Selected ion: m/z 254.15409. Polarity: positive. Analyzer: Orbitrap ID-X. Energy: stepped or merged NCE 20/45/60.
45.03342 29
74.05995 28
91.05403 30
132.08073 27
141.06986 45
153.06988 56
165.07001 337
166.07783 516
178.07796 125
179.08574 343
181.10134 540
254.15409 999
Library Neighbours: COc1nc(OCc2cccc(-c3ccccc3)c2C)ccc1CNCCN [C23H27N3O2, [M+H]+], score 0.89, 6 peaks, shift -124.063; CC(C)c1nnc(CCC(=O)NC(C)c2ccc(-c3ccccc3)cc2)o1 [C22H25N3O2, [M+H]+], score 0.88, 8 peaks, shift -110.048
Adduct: [M+H]+
Neutral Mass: 253.1467
Formula: C17H19NO
Fragments: 181.10134 C14H13+, 179.08574 C14H11+, 178.07796 C14H10+, 166.07783 C13H10+, 165.07001 C13H9+
Rdbe: 9
Smiles: CN1CCOC(c2ccccc2)c2ccccc2C1
Name: Nefopam
